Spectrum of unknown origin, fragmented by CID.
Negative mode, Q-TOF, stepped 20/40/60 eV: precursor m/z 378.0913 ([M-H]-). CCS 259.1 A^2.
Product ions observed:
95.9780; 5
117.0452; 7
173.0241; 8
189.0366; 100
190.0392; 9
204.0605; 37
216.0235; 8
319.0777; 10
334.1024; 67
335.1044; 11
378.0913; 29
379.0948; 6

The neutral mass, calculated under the [M-H]- assumption, is 378.0913 + 1.0073 = 379.0986 Da.
Formula: C20H17N3O3S, -1.3 ppm, RDBE 14 (one of 139 candidates at 10 ppm).
Explained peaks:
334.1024 C19H16N3OS-, loss of carbon dioxide (CO2)
216.0235 C10H6N3OS-, loss of C10H10O2
204.0605 C10H10N3S-, loss of C10H6O3
173.0241 C10H5O3-, loss of C10H11N3S
Fragment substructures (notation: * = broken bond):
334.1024 *c1ccccc1CC(*)C(=O)Nc1c(SC)cnn1-c1ccccc1
216.0235 *Sc1cnn(-c2ccccc2)c1NC(*)=O
204.0605 *Nc1c(SC)cnn1-c1ccccc1
173.0241 *C(=O)C1Cc2ccccc2C(=O)O1
Result: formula C20H17N3O3S, SMILES CSc1cnn(-c2ccccc2)c1NC(=O)C1Cc2ccccc2C(=O)O1
